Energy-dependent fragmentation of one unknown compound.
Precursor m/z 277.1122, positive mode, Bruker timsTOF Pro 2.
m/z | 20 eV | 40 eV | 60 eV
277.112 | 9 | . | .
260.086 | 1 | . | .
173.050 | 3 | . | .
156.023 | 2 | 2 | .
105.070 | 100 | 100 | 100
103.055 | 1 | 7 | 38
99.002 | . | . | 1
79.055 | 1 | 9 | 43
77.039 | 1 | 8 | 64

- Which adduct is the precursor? [M+H]+
- Elemental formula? C13H16N4OS
- Structure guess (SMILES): Cc1ccccc1CSc1nnc(C)n1CC(N)=O
